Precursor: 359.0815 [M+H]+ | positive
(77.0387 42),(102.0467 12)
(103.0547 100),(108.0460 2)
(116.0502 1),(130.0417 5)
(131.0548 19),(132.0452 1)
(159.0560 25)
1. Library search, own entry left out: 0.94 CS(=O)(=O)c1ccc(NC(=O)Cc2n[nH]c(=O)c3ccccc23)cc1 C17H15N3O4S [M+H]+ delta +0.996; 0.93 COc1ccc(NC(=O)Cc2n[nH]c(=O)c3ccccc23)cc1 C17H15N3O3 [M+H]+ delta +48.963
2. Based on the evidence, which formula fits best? C16H14N4O4S
3. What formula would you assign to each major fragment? 159.0560 C9H7N2O+; 77.0387 C6H5+
4. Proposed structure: NS(=O)(=O)c1ccc(NC(=O)Cc2n[nH]c(=O)c3ccccc23)cc1
5. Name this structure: 2-(4-oxo-3,4-dihydrophthalazin-1-yl)-N-(4-sulfamoylphenyl)acetamide
6. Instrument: Bruker timsTOF Pro 2
7. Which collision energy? 60 eV
8. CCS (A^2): 185.0
